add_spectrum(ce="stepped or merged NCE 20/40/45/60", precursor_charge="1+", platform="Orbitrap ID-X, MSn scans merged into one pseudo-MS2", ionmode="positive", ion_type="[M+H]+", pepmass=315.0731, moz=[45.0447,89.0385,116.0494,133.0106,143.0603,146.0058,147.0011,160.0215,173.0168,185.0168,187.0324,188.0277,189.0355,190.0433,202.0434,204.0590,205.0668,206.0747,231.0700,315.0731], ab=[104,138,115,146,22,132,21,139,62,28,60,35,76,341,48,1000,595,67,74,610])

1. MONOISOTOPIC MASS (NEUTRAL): 314.0660
2. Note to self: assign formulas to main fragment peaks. 205.0668 C10H11N3S+, 204.0590 C10H10N3S+, 190.0433 C9H8N3S+
3. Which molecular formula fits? C15H14N4S2
4. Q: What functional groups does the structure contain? thiophene, pyrimidine
5. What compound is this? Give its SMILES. C(=NNc1ncnc2sc3c(c12)CCCC3)c1cccs1
